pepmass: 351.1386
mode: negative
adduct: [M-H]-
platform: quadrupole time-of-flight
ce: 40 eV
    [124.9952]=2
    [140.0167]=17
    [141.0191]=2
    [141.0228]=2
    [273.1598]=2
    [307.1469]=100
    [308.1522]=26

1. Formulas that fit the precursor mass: C17H24N2O4S (+0.6 ppm), C23H19F3 (+5.7 ppm), C15H21FN6OS (-6.5 ppm); 69 CHNOPSFCl formulas within 10 ppm
2. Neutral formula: C17H24N2O4S
3. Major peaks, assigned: 307.1469 C16H23N2O2S-; 140.0167 C6H6NOS-
4. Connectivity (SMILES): COC1CCN(C2CCCC2N(C)C(=O)c2ccc(C(=O)O)s2)C1
